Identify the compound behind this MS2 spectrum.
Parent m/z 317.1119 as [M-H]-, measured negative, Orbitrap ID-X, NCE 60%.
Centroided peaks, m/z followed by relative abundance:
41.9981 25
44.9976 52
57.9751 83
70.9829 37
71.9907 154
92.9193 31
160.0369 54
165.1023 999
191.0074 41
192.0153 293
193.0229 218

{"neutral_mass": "318.1202", "precursor_ion": "C17H18FN2OS-", "fragments": "193.0229 C9H6FN2S-, 192.0153 C9H5FN2S-, 191.0074 C9H4FN2S-", "diagnostic_ions": "41.9981 = cyanate", "formula": "C17H19FN2OS", "rdbe": "9", "groups": "amide, benzene ring, thiazole, aryl fluoride", "smiles": "O=C(CCC1CCCC1)Nc1nc(-c2ccc(F)cc2)cs1"}
